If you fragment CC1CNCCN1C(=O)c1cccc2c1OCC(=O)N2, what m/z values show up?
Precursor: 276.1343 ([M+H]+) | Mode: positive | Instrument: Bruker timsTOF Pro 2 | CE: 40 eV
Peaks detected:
92.0500: 0.03 C6H6N+
93.0339: 0.02 C6H5O+
105.0341: 0.07 C7H5O+
106.0296: 0.12 C6H4NO+
120.0452: 0.05 C7H6NO+
146.0247: 0.07 C8H4NO2+
148.0402: 0.50 C8H6NO2+
176.0352: 1.00 C9H6NO3+
